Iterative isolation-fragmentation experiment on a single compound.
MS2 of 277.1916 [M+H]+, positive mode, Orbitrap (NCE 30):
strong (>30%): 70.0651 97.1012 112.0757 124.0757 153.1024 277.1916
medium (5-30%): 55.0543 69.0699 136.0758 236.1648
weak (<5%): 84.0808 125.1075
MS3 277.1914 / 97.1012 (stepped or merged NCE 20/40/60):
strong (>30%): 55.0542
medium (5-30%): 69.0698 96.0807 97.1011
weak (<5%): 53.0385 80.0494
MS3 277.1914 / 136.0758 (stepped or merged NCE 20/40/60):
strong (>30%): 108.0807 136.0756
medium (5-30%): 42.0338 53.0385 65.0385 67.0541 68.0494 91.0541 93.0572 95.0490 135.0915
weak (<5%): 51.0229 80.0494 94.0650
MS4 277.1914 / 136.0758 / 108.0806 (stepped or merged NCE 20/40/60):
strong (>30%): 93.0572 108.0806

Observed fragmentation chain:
C16H25N2O2+, minus C9H12N2O2 gives C7H13+
C16H25N2O2+, minus C8H15NO gives C8H10NO+, minus CO gives C7H10N+
Write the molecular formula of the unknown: C16H24N2O2. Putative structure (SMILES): Cc1cc(C2CCCN2C(=O)C2CCCCCC2)on1.
